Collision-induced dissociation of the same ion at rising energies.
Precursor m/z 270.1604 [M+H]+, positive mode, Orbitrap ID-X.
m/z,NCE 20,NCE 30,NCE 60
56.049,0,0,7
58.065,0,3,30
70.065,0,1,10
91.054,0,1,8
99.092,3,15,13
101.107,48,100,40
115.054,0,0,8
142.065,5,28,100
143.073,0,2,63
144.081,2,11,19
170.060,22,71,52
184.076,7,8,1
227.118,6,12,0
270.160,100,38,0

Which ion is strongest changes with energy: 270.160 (C16H20N3O+) at the low end, 142.065 (C10H8N+) at the high end.
Identify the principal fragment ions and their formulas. 227.118 C14H15N2O+, 170.060 C11H8NO+, 144.081 C10H10N+, 143.073 C10H9N+, 142.065 C10H8N+, 101.107 C5H13N2+, 99.092 C5H11N2+, 70.065 C4H8N+
Deduce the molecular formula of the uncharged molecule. C16H19N3O
Predicted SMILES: CN1CCN(C(=O)Cc2cccc3ncccc23)CC1
